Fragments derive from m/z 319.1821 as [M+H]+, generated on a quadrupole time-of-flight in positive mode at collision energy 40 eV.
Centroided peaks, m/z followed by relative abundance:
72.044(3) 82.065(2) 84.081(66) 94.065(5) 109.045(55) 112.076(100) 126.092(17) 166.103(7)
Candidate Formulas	C19H27O2P (-0.1 ppm), C18H23FN2O2 (+1.5 ppm), C17H28ClFO2 (-4.3 ppm); 25 CHNOPSFCl formulas within 10 ppm
Formula	C18H23FN2O2
Fragments	166.103 C10H13FN+; 126.092 C7H12NO+; 112.076 C6H10NO+; 109.045 C7H6F+; 94.065 C6H8N+; 84.081 C5H10N+
Rdbe	8
Smiles	CC(=O)N1CCC(C(=O)N(Cc2cccc(F)c2)C2CC2)CC1
